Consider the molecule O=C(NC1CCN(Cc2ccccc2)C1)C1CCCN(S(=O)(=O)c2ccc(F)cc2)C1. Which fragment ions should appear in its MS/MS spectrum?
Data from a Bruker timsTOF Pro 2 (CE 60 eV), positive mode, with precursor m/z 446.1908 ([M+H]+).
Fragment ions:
[Mz = 91.0545 height = 100 annotation = C7H7+; Mz = 95.0294 height = 11 annotation = C6H4F+; Mz = 158.9914 height = 13 annotation = C6H4FO2S+; Mz = 188.0174 height = 3 annotation = C7H7FNO2S+; Mz = 242.0648 height = 3 annotation = C11H13FNO2S+]
CCS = 202.0
